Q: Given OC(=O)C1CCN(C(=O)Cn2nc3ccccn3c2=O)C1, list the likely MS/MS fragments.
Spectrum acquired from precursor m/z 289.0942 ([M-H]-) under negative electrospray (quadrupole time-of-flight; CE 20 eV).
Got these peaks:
91.028 (5), 93.046 (9), 114.056 (40, C5H8NO2-), 148.051 (14, C7H6N3O-), 152.060 (19), 169.062 (19), 245.104 (15, C12H13N4O2-), 289.094 (100, C13H13N4O4-)
CCS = 176.4
